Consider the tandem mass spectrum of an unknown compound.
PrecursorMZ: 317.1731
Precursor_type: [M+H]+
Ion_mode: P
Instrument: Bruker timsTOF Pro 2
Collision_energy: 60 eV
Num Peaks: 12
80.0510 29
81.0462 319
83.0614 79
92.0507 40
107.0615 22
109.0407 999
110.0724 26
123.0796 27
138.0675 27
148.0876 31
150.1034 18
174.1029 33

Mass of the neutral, [M+H]+ basis: 317.1731 - 1.0073 = 316.1658 Da
Elemental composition C15H20N6O2 (+3.3 ppm, RDBE 9), picked from 31 formulas within 10 ppm.
MS2 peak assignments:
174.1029 C10H12N3+, loss of C5H9N3O2
148.0876 C8H10N3+, loss of C7H11N3O2
109.0407 C5H5N2O+, loss of C10H16N4O
83.0614 C4H7N2+, loss of C11H14N4O2
81.0462 C4H5N2+, loss of C11H16N4O2
Here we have N-{[(2R,5S)-5-(3-cyclopropyl-1H-1,2,4-triazol-5-yl)oxolan-2-yl]methyl}-1-methyl-1H-imidazole-5-carboxamide, C15H20N6O2, whose SMILES is Cn1cncc1C(=O)NCC1CCC(c2nc(C3CC3)n[nH]2)O1.
